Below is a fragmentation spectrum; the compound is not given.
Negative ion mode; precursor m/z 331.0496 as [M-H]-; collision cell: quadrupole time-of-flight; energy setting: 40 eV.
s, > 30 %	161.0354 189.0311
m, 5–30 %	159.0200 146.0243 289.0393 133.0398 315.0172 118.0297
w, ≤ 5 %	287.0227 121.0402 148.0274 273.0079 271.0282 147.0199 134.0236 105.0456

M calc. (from [M-H]-): 331.0496 + 1.0073 = 332.0569 Da
Accurate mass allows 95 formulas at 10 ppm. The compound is C16H13ClN2O4 (+1.5 ppm, 11 rings plus double bonds).
Working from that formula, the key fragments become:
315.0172 C15H8ClN2O4-, loss of CH4
289.0393 C14H10ClN2O3-, loss of C2H2O
287.0227 C14H8ClN2O3-, loss of C2H4O
189.0311 C9H5N2O3-, loss of C7H7ClO
161.0354 C8H5N2O2-, loss of C8H7ClO2
159.0200 C8H3N2O2-, loss of C8H9ClO2
146.0243 C8H4NO2-, loss of C8H8ClNO2
133.0398 C7H5N2O-, loss of C9H7ClO3
118.0297 C7H4NO-, loss of C9H8ClNO3
Fragment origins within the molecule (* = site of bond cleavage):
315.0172 *Oc1cc(Cl)ccc1C(=O)Nc1ccc2c(c1)OCC(=O)N2
289.0393 *Nc1ccc(NC(=O)c2ccc(Cl)cc2OC)cc1O*
189.0311 *C(=O)Nc1ccc2c(c1)OCC(=O)N2
161.0354 *Nc1ccc2c(c1)OCC(=O)N2
The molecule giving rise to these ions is C1(=O)COc2cc(NC(=O)c3ccc(Cl)cc3OC)ccc2N1 (C16H13ClN2O4).
